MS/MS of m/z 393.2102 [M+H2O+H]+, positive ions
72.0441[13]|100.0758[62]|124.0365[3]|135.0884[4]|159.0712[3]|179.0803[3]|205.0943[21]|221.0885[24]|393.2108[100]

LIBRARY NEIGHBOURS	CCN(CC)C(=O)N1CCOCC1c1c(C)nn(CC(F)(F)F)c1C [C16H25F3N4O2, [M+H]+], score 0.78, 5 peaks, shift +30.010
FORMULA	C17H25F3N4O2
FRAGMENTS	205.0943 C9H12F3N2+; 100.0758 C5H10NO+; 72.0441 C3H6NO+
NAME	3-[(5,6-diethyl-3-oxo-2,3-dihydropyridazin-4-yl)methyl]-1-[4-(trifluoromethyl)cyclohexyl]urea
SMILES	CCc1n[nH]c(=O)c(CNC(=O)NC2CCC(C(F)(F)F)CC2)c1CC
INSTRUMENT	Bruker timsTOF Pro 2
COLLISION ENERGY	stepped 20/40/60 eV
CCS	184.5
